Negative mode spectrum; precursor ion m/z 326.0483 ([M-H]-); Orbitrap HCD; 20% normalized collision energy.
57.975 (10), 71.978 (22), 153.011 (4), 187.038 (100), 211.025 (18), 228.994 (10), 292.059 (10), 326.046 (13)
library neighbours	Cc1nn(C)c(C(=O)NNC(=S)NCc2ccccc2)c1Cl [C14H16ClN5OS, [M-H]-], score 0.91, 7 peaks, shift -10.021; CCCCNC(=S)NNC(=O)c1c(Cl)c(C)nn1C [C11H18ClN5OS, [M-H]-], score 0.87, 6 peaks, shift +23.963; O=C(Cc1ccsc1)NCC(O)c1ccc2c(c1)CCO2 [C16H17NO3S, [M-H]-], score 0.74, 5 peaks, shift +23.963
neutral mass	327.0557
candidate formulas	C12H14ClN5O2S (-0.3 ppm), C8H15FN5O4PS (-3.3 ppm), C10H18NO7PS (+4.3 ppm); 42 CHNOPSFCl formulas within 5 ppm
formula	C12H14ClN5O2S
fragments	57.975 CNS-
smiles	Cc1c(Cl)c(C(=O)NNC(=S)NCc2ccco2)nn1C
